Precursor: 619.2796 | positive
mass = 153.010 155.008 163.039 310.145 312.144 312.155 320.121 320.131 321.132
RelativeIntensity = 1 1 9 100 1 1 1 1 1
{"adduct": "[2M+H]+", "formula": "C19H19NO3", "fragments": "310.145 C19H20NO3+, 163.039 C9H7O3+", "rdbe": "11", "groups": "carboxylic acid; amide; benzene ring", "smiles": "C(C(=O)O)c1cccc(C(=O)N2Cc3ccccc3CC2C)c1", "instrument": "Bruker timsTOF Pro 2", "collision_energy": "40 eV", "ccs": "239.0"}
